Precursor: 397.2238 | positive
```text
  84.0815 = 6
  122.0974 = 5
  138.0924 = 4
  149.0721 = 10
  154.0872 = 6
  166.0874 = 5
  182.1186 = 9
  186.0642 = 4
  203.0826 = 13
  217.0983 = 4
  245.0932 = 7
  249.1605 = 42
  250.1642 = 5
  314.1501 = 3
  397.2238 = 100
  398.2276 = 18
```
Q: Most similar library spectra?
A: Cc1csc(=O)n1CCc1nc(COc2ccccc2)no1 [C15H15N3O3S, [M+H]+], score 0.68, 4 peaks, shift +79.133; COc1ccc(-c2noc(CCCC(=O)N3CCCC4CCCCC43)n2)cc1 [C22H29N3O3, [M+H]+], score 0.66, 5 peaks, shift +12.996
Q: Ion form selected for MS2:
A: [M+H]+
Q: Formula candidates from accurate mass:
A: C22H28N4O3 (+1.0 ppm), C15H34ClN6O2P (-1.0 ppm), C18H24N10O (+7.7 ppm); 62 CHNOPSFCl formulas within 10 ppm
Q: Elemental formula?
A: C22H28N4O3
Q: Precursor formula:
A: C22H29N4O3+
Q: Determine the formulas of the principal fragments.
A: 314.1501 C17H20N3O3+, 245.0932 C13H13N2O3+, 217.0983 C12H13N2O2+, 203.0826 C11H11N2O2+, 149.0721 C8H9N2O+, 138.0924 C8H12NO+, 122.0974 C8H12N+, 84.0815 C5H10N+
Q: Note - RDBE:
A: 11
Q: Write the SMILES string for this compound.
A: C1(N2CC=CC2)CCN(C(=O)CCCc2nc(-c3ccc(OC)cc3)no2)CC1
Q: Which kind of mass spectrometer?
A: Bruker timsTOF Pro 2
Q: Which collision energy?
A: 20/40/60 eV combined
Q: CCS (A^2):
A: 189.1
